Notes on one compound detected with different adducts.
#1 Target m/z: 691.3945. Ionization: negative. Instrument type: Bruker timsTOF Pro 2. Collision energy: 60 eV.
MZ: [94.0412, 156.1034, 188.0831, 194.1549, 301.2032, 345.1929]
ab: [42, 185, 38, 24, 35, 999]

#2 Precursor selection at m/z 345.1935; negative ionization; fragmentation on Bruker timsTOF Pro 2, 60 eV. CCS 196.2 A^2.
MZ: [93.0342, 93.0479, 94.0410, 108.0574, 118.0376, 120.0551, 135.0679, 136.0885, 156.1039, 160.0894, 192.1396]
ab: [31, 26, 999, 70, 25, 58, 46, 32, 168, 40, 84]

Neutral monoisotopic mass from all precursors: 346.2009 from 691.3945 as [2M-H]-, 346.2008 from 345.1935 as [M-H]-.
1. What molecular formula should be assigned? C18H26N4O3
2. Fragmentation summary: from the [M-H]- precursor, 192.1396 C12H18NO-; 156.1039 C8H14NO2-; 120.0551 C6H6N3-; 108.0574 C5H6N3-; 94.0410 C4H4N3-
3. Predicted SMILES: O=C(O)CCC1CCCN(C(=O)C2CCN(c3cnccn3)CC2)C1
4. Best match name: 3-{1-[1-(pyrazin-2-yl)piperidine-4-carbonyl]piperidin-3-yl}propanoic acid
